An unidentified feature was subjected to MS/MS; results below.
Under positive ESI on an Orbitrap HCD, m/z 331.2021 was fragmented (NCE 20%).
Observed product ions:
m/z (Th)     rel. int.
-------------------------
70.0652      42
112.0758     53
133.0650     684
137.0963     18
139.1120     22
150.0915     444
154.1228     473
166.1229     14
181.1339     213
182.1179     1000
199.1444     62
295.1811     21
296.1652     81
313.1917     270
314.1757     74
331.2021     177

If [M+H]+ is correct, the neutral compound is 331.2021 - 1.0073 = 330.1948 Da.
15 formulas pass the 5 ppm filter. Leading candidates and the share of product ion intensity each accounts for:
C12H26N8OS -0.6 ppm, 69%
C19H26N2O3 +1.5 ppm, 97%
C16H27FN2O4 -2.0 ppm, 67%
C9H24F2N8O3 +2.7 ppm, 46%
C13H27N6O2P +4.6 ppm, 87%
The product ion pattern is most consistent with C19H26N2O3 (mass error +1.5 ppm, RDBE 8).
Which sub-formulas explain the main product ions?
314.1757 C19H24NO3+, loss of ammonia (H3N)
313.1917 C19H25N2O2+, loss of water (H2O)
296.1652 C19H22NO2+, loss of H5NO
199.1444 C10H19N2O2+, loss of C9H8O
182.1179 C10H16NO2+, loss of C9H11NO
181.1339 C10H17N2O+, loss of C9H10O2
154.1228 C9H16NO+, loss of C10H11NO2
150.0915 C9H12NO+, loss of C10H15NO2
133.0650 C9H9O+, loss of C10H18N2O2
Fragments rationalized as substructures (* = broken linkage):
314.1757 *C1(C(=O)NC2c3ccccc3CC2O)C2CCCOC2C1(C)C
313.1917 *C1Cc2ccccc2C1NC(=O)C1(N)C2CCCOC2C1(C)C
296.1652 *C1Cc2ccccc2C1NC(=O)C1(*)C2CCCOC2C1(C)C
199.1444 *NC(=O)C1(N)C2CCCOC2C1(C)C
Note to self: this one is C1c2ccccc2C(NC(=O)C2(N)C3CCCOC3C2(C)C)C1O, C19H26N2O3.
